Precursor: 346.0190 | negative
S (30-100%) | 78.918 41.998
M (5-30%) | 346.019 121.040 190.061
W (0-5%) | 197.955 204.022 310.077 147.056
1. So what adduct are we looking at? [M-H]-
2. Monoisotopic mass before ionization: 347.0269
3. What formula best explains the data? C15H14BrN3O2
4. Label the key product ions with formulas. 197.955 C7H5BrNO-, 190.061 C9H8N3O2-, 121.040 C6H5N2O-, 78.918 Br-, 41.998 CNO-
5. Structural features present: amide, benzene ring, pyridine, aryl bromide
6. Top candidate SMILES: O=C(NCCNC(=O)c1ccccc1Br)c1ccncc1
7. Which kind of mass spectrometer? Orbitrap ID-X
8. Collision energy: 30% (normalized)
